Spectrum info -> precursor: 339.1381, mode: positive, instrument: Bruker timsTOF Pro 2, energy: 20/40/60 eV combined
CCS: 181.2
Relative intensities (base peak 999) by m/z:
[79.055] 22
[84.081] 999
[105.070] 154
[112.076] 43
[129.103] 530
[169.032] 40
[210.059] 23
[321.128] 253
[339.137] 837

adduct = [M+H]+
formula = C16H22N2O4S
smiles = Cc1ccc(S(=O)(=O)CC(=O)NC2CCCCNC2=O)cc1C
name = 2-(3,4-dimethylbenzenesulfonyl)-N-(2-oxoazepan-3-yl)acetamide
